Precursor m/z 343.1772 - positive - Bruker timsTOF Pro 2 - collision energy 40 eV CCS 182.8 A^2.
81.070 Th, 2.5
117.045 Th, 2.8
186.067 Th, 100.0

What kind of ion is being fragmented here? [M+H]+
Which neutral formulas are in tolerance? C18H22N4O3 (+2.1 ppm), C16H19FN8 (-5.1 ppm), C14H18N10O (+10.0 ppm); 47 CHNOPSFCl formulas within 10 ppm
Top-ranked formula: C18H22N4O3
Precursor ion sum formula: C18H23N4O3+
Title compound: methyl 1-(5-methyl-2-phenyl-2H-1,2,3-triazole-4-amido)cyclohexane-1-carboxylate
Structure, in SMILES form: COC(=O)C1(NC(=O)c2nn(-c3ccccc3)nc2C)CCCCC1
